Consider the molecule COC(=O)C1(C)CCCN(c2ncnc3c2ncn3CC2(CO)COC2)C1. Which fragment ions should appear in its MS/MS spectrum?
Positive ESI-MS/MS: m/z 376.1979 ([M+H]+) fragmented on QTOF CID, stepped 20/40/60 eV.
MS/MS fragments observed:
strong (>30%): 316.177 [C16H22N5O2+] 376.200 [C18H26N5O4+]
medium (5-30%): 148.063 [C6H6N5+] 188.094 [C9H10N5+] 216.125 [C11H14N5+] 286.167 [C15H20N5O+]
weak (<5%): 218.105 [C10H12N5O+] 248.115 [C11H14N5O2+] 258.135 [C13H16N5O+] 288.146 [C14H18N5O2+] 344.173 [C17H22N5O3+]
Collision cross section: 190.8
